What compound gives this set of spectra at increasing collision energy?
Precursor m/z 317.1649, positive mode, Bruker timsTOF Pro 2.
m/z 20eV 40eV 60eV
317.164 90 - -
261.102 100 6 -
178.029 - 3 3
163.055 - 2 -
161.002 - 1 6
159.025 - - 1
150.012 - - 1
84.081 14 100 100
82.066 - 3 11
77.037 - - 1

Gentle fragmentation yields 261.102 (C9H17N4O3S+) as the main ion, while stronger fragmentation makes 84.081 (C5H10N+) the main ion.
Which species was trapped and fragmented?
[M+H]+
Formula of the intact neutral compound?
C13H24N4O3S
Output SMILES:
Cc1onc(N)c1S(=O)(=O)NC1CCN(C(C)(C)C)CC1
